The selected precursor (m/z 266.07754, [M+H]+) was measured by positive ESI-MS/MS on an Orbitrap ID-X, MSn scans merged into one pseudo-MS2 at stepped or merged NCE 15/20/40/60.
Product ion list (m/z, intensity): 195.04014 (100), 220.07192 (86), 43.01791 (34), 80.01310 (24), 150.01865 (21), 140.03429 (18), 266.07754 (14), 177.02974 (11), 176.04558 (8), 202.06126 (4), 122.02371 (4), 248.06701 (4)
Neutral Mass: 265.0699
Precursor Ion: C11H12N3O5+
Fragments: 248.06701 C11H10N3O4+; 220.07192 C10H10N3O3+; 202.06126 C10H8N3O2+; 177.02974 C8H5N2O3+; 176.04558 C8H6N3O2+; 80.01310 C4H2NO+; 43.01791 C2H3O+
Neutral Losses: H2O (water) to 248.06701, CH2O2 (formic acid (or H2O + CO)) to 220.07192
Formula: C11H11N3O5
Rdbe: 8
Groups: carboxylic acid; amide; furan; pyrimidine
Smiles: Cc1oc2nc[nH]c(=O)c2c1C(=O)NC(C)C(=O)O
